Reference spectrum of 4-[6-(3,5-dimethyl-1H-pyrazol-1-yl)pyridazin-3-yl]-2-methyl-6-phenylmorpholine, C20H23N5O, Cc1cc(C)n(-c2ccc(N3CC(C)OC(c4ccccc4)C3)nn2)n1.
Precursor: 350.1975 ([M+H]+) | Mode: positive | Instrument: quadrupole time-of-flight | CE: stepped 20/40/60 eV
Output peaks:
91.0545,8.1 = C7H7+
97.0764,5.3 = C5H9N2+
128.0625,5.0 = C10H8+
134.0718,6.7 = C7H8N3+
214.1094,5.9 = C11H12N5+
230.1408,24.5 = C12H16N5+
332.1868,6.1 = C20H22N5+
350.1981,100.0 = C20H24N5O+
CCS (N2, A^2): 193.1
